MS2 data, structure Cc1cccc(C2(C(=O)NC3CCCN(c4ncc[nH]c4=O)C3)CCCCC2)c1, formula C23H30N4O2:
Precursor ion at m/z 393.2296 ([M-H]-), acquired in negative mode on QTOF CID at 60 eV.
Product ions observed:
m/z       Intensity Ion
176.083   100       C9H10N3O-
148.051   38        C7H6N3O-
134.037   2         C6H4N3O-
122.035   31        C5H4N3O-
110.035   21        C4H4N3O-
109.027   29
81.033    10        C5H5O-
CCS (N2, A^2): 194.3
